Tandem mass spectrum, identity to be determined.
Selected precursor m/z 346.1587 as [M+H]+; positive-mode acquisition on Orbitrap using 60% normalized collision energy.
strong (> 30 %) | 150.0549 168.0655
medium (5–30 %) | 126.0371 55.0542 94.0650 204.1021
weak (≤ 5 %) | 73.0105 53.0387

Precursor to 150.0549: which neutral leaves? C10H16N2S. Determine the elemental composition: C18H23N3O2S. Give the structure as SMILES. Cc1nc(CCNC(=O)c2c(C)cc(C)n(CC3CC3)c2=O)cs1.
